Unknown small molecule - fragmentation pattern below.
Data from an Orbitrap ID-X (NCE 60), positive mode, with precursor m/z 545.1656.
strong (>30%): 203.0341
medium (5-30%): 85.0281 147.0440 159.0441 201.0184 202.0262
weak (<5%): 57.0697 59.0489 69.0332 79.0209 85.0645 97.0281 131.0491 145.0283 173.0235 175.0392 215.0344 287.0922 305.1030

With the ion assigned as [M+H-2H2O]+, the free molecule has mass 545.1656 + 35.0139 = 580.1795.
A 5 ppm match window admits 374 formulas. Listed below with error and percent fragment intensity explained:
C21H31ClF2N8O5S 0.0 ppm, 100%
C23H37ClN4O7S2 +0.4 ppm, 100%
C27H32O14 +0.4 ppm, 98%
C29H29FN4O6S +0.5 ppm, 100%
Result: C27H32O14 (+0.4 ppm, RDBE 12). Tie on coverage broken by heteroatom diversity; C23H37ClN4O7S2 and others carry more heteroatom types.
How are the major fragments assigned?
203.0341 C11H7O4+, loss of C16H22O8
202.0262 C11H6O4+, loss of C16H23O8
201.0184 C11H5O4+, loss of C16H24O8
159.0441 C10H7O2+, loss of C17H22O10
147.0440 C9H7O2+, loss of C18H22O10
85.0281 C4H5O2+, loss of C23H24O10
59.0489 C3H7O+, loss of C24H22O11
Biosynthetic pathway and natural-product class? Shikimates and Phenylpropanoids > Flavonoids > Flavanones
Which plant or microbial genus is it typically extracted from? Citrus
Pretty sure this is Naringenin-7-O-rutinoside, C27H32O14, SMILES CC1OC(OCC2OC(Oc3cc(O)c4c(c3)OC(c3ccc(O)cc3)CC4=O)C(O)C(O)C2O)C(O)C(O)C1O.
